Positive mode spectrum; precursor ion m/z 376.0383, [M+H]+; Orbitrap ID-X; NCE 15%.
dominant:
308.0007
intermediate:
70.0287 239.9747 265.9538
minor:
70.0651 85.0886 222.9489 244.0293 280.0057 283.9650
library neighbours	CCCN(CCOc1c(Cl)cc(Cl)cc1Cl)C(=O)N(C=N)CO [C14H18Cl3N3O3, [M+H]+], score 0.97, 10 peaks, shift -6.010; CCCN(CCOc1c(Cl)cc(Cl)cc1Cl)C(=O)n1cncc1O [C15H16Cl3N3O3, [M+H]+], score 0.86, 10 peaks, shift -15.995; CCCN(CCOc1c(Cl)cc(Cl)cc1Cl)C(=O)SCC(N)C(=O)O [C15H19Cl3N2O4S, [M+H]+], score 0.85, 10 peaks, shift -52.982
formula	C15H16Cl3N3O2
name	Prochloraz
smiles	CCCN(CCOc1c(Cl)cc(Cl)cc1Cl)C(=O)n1ccnc1
